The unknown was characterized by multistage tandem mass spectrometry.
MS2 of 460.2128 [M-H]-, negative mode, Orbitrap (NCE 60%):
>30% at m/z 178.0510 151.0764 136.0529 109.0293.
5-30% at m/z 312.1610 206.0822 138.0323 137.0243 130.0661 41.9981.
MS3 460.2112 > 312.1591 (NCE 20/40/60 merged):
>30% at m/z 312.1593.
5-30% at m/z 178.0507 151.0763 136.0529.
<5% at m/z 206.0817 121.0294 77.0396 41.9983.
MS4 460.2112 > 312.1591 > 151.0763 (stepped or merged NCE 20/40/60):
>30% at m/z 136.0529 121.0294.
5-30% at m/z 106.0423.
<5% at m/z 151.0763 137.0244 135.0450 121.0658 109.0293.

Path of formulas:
C28H30NO5- -(C9H8O2)-> C19H22NO3- -(C10H11NO)-> C9H11O2-
Q: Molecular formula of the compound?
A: C28H31NO5
Q: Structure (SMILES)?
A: COc1cc(C(=O)N(CCCc2ccccc2)Cc2ccc(CC(=O)O)cc2)cc(OC)c1C
